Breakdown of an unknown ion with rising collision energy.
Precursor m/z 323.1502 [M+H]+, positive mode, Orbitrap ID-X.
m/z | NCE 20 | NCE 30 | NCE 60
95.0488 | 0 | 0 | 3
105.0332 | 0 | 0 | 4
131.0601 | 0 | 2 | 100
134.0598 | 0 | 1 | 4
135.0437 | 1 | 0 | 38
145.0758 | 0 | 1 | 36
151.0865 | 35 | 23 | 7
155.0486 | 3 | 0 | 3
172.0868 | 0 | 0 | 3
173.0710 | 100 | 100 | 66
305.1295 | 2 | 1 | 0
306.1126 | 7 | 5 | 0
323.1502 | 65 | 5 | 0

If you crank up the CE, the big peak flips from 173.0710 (C10H9N2O+) to 131.0601 (C8H7N2+).
Product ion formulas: 173.0710 C10H9N2O+; 151.0865 C8H11N2O+; 145.0758 C9H9N2+; 131.0601 C8H7N2+. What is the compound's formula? C18H18N4O2. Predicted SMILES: COc1ccc(C=NNC(=O)CCc2nc3ccccc3[nH]2)cc1.
